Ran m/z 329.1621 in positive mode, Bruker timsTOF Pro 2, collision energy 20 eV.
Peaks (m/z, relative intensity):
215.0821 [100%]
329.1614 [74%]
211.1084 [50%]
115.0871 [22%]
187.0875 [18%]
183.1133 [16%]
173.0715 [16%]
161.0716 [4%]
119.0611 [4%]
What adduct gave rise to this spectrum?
[M+H]+
Provide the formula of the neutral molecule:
C17H20N4O3
Output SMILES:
NC(=O)C1CCN(C(=O)CCCc2nc(-c3ccccc3)no2)C1
